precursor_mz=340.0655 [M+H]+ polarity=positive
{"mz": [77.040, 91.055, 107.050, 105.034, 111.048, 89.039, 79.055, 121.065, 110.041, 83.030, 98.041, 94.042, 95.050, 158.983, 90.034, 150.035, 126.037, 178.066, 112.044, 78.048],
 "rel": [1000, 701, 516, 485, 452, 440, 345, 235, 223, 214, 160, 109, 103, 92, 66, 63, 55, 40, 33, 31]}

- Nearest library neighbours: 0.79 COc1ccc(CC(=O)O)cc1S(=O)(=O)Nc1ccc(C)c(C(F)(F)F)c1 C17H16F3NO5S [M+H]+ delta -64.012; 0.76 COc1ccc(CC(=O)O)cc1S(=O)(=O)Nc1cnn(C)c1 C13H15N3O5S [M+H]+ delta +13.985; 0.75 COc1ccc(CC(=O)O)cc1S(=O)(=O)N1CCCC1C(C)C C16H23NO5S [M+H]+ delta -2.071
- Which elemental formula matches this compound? C15H14FNO5S
- MS2 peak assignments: 107.050 C7H7O+, 105.034 C7H5O+, 89.039 C7H5+
- What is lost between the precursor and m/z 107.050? C8H8FNO4S
- Anything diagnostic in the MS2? 107.050 = hydroxybenzyl
- Compound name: 2-{3-[(3-fluorophenyl)sulfamoyl]-4-methoxyphenyl}acetic acid
- Compound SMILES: c1ccc(NS(=O)(=O)c2cc(CC(=O)O)ccc2OC)cc1F
- Instrument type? Bruker timsTOF Pro 2
- CE: 60 eV
- CCS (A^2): 168.4
